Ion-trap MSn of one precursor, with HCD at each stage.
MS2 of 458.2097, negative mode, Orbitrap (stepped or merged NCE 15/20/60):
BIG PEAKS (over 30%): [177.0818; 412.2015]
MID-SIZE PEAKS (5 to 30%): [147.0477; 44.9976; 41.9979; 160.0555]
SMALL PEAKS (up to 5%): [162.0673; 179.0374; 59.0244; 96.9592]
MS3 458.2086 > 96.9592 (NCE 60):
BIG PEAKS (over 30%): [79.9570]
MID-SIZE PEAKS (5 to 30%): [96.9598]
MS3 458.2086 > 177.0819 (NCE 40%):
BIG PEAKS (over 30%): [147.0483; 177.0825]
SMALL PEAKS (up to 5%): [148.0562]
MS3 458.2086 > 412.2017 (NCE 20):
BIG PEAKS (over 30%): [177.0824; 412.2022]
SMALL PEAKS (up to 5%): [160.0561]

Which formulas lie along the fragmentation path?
C24H29FN3O5- -(CH2O2)-> C23H27FN3O3-
adduct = [M+HCOO]-
formula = C23H28FN3O3
smiles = COc1ccc(C(NC(=O)NCCc2c[nH]c3ccc(F)cc23)C(C)C)cc1OC
